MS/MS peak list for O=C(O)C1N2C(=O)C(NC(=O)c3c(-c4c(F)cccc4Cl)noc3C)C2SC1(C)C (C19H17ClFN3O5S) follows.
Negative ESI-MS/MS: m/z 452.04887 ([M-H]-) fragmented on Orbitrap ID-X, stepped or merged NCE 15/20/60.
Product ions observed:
mz[41.99820] = 8 (CNO-), mz[83.01349] = 47 (C4H3O2-), mz[191.00120] = 19, mz[233.01172] = 17 (C11H6ClN2O2-), mz[290.99909] = 88 (C13H8ClN2O2S-), mz[311.00515] = 100, mz[388.05147] = 14 (C18H12ClFN3O4-), mz[408.05758] = 6 (C18H16ClFN3O3S-)
